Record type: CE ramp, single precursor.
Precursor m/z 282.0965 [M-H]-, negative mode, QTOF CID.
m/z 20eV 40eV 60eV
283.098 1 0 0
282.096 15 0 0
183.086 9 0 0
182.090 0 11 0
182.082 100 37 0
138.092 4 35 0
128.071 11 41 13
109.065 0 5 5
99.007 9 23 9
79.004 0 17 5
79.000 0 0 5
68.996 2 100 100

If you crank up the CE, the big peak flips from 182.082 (C9H12NO3-) to 68.996 (CF3-).
Fragments	182.082 C9H12NO3-, 138.092 C8H12NO-, 128.071 C6H10NO2-, 99.007 C2H2F3O-, 68.996 CF3-
Formula	C11H16F3NO4
Name	1-[3-(2,2,2-trifluoroethoxy)propanoyl]piperidine-4-carboxylic acid
Smiles	O=C(O)C1CCN(C(=O)CCOCC(F)(F)F)CC1
